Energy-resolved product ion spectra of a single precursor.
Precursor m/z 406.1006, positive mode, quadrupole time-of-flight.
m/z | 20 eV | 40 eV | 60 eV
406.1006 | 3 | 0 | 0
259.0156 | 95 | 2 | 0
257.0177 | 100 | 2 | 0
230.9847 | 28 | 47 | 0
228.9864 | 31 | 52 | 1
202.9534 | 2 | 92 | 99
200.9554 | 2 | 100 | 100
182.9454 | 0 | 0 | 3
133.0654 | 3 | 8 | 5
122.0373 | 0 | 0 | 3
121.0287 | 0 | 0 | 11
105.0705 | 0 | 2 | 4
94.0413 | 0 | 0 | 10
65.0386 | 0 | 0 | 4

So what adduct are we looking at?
[M+H]+
Formula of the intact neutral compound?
C20H24BrNO3
Name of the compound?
(1R,2S)-1-{[(3-bromo-4,5-diethoxyphenyl)methyl]amino}-2,3-dihydro-1H-inden-2-ol
Compound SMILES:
c1cccc2c1C(NCc1cc(Br)c(OCC)c(OCC)c1)C(O)C2
